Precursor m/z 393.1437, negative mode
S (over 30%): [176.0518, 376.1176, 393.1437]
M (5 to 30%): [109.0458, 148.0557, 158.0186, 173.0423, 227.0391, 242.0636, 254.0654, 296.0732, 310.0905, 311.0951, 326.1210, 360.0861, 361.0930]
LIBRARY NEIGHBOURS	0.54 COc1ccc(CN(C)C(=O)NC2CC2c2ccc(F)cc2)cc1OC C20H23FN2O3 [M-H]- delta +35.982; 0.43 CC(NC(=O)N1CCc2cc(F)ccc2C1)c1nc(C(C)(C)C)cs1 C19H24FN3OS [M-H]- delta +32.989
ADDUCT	[M-H]-
FORMULA	C20H21F3N2O3
FRAGMENTS	376.1176 C20H17F3NO3-; 361.0930 C19H14F3NO3-; 242.0636 C11H10F2NO3-; 176.0518 C10H7FNO-; 173.0423 C8H7F2O2-
SMILES	COc1cc(CN(C)C(=O)NC2CC2c2ccc(F)cc2)ccc1OC(F)F
INSTRUMENT	Bruker timsTOF Pro 2
COLLISION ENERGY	20/40/60 eV combined
CCS	190.0
